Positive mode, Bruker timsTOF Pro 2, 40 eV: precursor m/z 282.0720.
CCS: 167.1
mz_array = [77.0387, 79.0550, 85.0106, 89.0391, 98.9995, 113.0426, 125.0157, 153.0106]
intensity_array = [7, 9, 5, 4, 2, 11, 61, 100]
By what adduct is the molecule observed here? [M+H-H2O]+
neutral_monoisotopic_mass: 299.0747
Molecular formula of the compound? C14H18ClNO2S
What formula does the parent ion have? C14H17ClNOS+
Single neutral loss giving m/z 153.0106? C6H11NS
Structure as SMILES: Cc1ccc(C(=O)NCC2(O)CCSCC2)cc1Cl
Proper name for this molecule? 3-chloro-N-[(4-hydroxythian-4-yl)methyl]-4-methylbenzamide
